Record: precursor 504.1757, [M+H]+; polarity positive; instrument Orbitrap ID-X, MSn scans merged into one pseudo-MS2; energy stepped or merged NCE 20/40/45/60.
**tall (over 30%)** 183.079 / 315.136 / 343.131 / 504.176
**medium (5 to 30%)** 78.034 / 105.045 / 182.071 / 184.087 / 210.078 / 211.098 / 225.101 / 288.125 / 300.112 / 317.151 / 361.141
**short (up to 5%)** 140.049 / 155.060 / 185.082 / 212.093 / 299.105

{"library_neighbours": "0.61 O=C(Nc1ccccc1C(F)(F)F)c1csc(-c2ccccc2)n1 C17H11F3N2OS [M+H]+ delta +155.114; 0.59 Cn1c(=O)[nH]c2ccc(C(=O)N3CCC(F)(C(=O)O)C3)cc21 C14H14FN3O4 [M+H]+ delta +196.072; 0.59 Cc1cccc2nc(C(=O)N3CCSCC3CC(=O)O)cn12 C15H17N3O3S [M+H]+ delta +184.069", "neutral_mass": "503.1681", "formula": "C26H20F3N7O", "precursor_ion": "C26H21F3N7O+", "smiles": "Cc1ccc(C(=O)Nc2cccc(C(F)(F)F)c2)cc1Nc1nc(-c2cccnc2)nc2nn(C)cc12", "name": "NVP-BHG712 isomer"}
